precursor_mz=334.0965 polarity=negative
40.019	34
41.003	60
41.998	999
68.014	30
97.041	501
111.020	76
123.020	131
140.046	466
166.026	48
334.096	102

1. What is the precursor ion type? [M-H]-
2. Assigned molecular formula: C16H18ClN3O3
3. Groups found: amide; benzene ring; pyrimidine; aryl chloride
4. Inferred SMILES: CCCC(C(=O)NCc1cc(=O)[nH]c(=O)[nH]1)c1ccc(Cl)cc1
5. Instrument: Orbitrap ID-X, MSn scans merged into one pseudo-MS2
6. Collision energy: stepped or merged NCE 20/30/40/60
